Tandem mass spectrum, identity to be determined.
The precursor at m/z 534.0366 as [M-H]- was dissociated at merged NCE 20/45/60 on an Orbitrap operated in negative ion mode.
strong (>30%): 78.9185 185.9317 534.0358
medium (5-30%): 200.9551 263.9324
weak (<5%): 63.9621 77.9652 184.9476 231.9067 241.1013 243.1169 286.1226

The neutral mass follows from [M-H]- as 534.0366 + 1.0073 = 535.0439 Da.
Elemental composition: C27H22BrNO4S, -2.6 ppm, RDBE 17.
How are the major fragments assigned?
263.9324 C7H7BrNO3S-, loss of C20H14O
78.9185 Br-, loss of C27H21NO4S; bromide
Substructure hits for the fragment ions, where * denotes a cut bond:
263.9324 *NS(=O)(=O)c1cc(Br)ccc1OC
Identified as COc1ccc(Br)cc1S(=O)(=O)NC(=O)C=Cc1ccccc1Cc1ccc2ccccc2c1 (molecular formula C27H22BrNO4S).
Any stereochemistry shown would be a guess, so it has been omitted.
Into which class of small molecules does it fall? Phenylpropanoids and polyketides > Cinnamic acids and derivatives
